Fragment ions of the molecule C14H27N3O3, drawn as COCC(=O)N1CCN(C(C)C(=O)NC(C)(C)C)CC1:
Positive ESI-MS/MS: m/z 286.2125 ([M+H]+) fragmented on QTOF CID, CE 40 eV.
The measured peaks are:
mz | Abund | ion
70.0659 | 60 | C4H8N+
82.0659 | 121 | C5H8N+
84.0816 | 61 | C5H10N+
113.1080 | 241 | C6H13N2+
116.0713 | 204 | C5H10NO2+
125.1080 | 313 | C7H13N2+
142.0869 | 749 | C7H12NO2+
185.1290 | 1000 | C9H17N2O2+
Ion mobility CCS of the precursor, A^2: 175.4
